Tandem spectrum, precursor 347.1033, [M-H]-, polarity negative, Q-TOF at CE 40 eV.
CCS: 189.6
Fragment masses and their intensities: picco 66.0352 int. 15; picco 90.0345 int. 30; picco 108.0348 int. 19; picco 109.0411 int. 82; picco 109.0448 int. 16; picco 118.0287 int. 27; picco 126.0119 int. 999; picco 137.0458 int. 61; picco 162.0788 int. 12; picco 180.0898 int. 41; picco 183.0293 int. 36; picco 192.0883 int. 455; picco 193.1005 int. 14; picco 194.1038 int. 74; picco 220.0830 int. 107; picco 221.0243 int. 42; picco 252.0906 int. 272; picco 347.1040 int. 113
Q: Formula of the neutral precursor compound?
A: C15H17ClN6O2
Q: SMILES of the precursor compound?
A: O=C(CN1CCN(C(=O)c2c[nH]nn2)CC1)Nc1ccccc1Cl
